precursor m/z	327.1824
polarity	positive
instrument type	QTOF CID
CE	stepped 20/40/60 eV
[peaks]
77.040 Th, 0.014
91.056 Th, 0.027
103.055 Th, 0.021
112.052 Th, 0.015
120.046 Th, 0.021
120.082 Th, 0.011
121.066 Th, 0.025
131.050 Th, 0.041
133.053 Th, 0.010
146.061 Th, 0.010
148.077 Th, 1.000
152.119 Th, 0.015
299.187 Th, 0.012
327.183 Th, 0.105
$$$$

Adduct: [M+H]+
Formula: C18H22N4O2
Name: N-(1-cyclopentyl-1H-pyrazol-4-yl)-2,3,4,5-tetrahydro-1,4-benzoxazepine-5-carboxamide
Smiles: O=C(Nc1cnn(C2CCCC2)c1)C1NCCOc2ccccc21
